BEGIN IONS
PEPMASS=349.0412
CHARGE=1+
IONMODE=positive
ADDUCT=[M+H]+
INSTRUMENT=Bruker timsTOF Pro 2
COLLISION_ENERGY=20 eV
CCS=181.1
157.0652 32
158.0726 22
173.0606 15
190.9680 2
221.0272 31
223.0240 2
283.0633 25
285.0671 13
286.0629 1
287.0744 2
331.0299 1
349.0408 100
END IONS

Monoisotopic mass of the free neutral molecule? 348.0335. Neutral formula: C16H13ClN2O3S. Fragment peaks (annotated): 285.0671 C15H13N2O2S+, 221.0272 C11H9O3S+, 157.0652 C11H9O+. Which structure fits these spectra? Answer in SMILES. COc1ccc2cc(S(=O)(=O)Nc3ccc(Cl)cn3)ccc2c1. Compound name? N-(5-chloropyridin-2-yl)-6-methoxynaphthalene-2-sulfonamide.
